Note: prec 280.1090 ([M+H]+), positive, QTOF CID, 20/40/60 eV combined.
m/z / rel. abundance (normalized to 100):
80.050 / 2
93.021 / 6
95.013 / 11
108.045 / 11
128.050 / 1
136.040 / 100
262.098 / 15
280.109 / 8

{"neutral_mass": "279.1008", "formula": "C16H13N3O2", "groups": "amide; methoxy; benzene ring; pyridine", "smiles": "c1cnc2c(NC(=O)c3ccc(OC)nc3)cccc2c1"}
